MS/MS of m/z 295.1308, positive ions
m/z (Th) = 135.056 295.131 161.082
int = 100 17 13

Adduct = [M+H]+
Candidate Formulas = C13H23ClO5 (+0.4 ppm), C15H14N6O (+2.1 ppm), C7H18F4N6S (-4.9 ppm), C12H20F2N2O2S (+7.4 ppm); 33 CHNOPSFCl formulas within 10 ppm
Formula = C15H14N6O
Fragments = 161.082 C8H9N4+; 135.056 C7H7N2O+
Groups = amide; benzene ring; pyrazole
Smiles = O=C(Nc1cccc(-c2nnc[nH]2)c1)c1n[nH]c2c1CCC2
Instrument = Bruker timsTOF Pro 2
Collision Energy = 20 eV
Ccs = 178.6
